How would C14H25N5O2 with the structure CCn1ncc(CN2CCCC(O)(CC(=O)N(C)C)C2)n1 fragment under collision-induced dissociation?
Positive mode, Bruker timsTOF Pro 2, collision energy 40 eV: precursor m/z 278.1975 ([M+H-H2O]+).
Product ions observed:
110.072:100[C5H8N3+] 205.147:40[C11H17N4+] 96.082:27[C6H10N+] 82.040:15[C3H4N3+] 121.041:5 81.070:4[C6H9+] 158.082:4 126.093:4[C7H12NO+] 72.043:4[C3H6NO+] 108.082:3[C7H10N+] 82.063:3[C5H8N+] 207.150:2
